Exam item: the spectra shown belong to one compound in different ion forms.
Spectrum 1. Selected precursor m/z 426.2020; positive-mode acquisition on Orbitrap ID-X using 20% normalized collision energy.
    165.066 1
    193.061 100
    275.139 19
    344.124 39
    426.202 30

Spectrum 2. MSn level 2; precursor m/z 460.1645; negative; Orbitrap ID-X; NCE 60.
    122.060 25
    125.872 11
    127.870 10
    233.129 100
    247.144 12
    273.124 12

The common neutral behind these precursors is 425.1947 from 426.2020 as [M+H]+; 425.1951 from 460.1645 as [M+Cl]-.
formula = C23H27N3O5
fragments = from the [M+H]+ precursor, 344.124 C17H18N3O5+; 275.139 C15H19N2O3+; 193.061 C9H9N2O3+
smiles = O=C(Cn1c2c(c(=O)n(C3CCCCC3)c1=O)CCC2)Nc1ccc2c(c1)OCCO2
